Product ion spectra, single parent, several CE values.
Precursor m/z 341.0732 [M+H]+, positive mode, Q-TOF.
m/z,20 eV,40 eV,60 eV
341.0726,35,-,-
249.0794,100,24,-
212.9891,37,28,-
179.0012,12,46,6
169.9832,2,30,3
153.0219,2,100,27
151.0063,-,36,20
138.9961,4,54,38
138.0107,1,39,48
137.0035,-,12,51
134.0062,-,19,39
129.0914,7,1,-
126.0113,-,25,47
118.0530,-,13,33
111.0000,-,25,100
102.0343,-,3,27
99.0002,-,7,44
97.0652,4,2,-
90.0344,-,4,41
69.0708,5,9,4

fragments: 212.9891 C8H6ClN2OS+; 179.0012 C8H4ClN2O+; 153.0219 C7H6ClN2+; 151.0063 C7H4ClN2+; 138.9961 C5H3N2OS+; 118.0530 C7H6N2+; 111.0000 C6H4Cl+
formula: C15H17ClN2O3S
smiles: CCCCC(Sc1nnc(-c2ccccc2Cl)o1)C(=O)OC
